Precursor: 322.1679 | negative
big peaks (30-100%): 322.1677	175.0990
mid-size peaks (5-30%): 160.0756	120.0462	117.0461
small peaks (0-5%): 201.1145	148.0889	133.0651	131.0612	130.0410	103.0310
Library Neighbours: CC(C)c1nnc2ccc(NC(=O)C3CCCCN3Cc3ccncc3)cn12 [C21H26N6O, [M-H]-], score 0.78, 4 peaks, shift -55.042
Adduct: [M-H]-
Neutral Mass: 323.1746
Formula: C18H21N5O
Fragments: 201.1145 C11H13N4-, 175.0990 C9H11N4-, 120.0462 C7H6NO-, 117.0461 C7H5N2-
Smiles: CCc1nnc(NCCNC(=O)c2ccccc2)c(C#N)c1CC
Instrument: Bruker timsTOF Pro 2
Collision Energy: stepped 20/40/60 eV
Ccs: 182.5
